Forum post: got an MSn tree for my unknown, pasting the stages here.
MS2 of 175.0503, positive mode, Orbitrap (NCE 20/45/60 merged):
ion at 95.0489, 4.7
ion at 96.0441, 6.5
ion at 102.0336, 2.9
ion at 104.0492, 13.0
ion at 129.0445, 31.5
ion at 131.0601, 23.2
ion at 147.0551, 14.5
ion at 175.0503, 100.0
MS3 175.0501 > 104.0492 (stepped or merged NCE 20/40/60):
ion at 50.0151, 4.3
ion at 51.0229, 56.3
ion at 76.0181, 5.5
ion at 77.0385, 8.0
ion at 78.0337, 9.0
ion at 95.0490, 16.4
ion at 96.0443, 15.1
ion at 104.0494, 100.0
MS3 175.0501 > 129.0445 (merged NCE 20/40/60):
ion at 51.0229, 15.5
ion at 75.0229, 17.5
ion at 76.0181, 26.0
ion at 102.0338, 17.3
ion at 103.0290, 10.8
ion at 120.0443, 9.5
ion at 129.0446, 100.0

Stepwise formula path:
C9H7N2O2+ -(CH2O2)-> C8H5N2+
ADDUCT	[M+H]+
FORMULA	C9H6N2O2
SMILES	O=C(O)c1cnc2cccnc2c1
